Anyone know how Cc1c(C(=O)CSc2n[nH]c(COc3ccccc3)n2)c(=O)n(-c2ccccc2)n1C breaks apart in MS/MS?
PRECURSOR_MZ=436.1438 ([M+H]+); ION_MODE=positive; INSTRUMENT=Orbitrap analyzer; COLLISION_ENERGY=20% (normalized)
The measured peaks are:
189.1018   33 "C11H13N2O+"; 229.0967   39 "C13H13N2O2+"; 233.0917   14; 245.0736   10 "C13H13N2OS+"; 273.0689   10; 342.1022   5 "C16H16N5O2S+"; 418.1336   12 "C22H20N5O2S+"; 436.1436   100 "C22H22N5O3S+"
